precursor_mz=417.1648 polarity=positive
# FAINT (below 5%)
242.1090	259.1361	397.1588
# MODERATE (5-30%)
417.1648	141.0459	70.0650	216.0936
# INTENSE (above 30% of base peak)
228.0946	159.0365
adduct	[M+H]+
formula	C20H19F3N6O
precursor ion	C20H20F3N6O+
groups	amide, benzene ring, piperazine, pyrazole, pyrimidine, aryl fluoride
smiles	c1(-c2ncnc(N3CCN(C(=O)c4cn(C)nc4C(F)F)CC3)c2F)ccccc1
instrument	Orbitrap ID-X
collision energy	45% (normalized)
